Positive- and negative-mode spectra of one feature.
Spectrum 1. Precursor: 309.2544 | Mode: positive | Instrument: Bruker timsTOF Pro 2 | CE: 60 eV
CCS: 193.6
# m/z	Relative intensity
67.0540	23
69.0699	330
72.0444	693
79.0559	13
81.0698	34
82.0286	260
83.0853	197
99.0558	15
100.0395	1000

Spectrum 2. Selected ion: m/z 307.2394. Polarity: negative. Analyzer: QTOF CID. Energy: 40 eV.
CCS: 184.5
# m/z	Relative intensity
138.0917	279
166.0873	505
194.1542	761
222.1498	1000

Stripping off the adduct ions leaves 308.2471 from 309.2544 as [M+H]+; 308.2467 from 307.2394 as [M-H]-.
formula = C18H32N2O2
fragments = from the [M-H]- precursor, 222.1498 C13H20NO2-; 194.1542 C12H20NO-; 166.0873 C9H12NO2-; 138.0917 C8H12NO-
smiles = O=C(CCC(=O)NC1CCCC1)NCCCC1CCCCC1
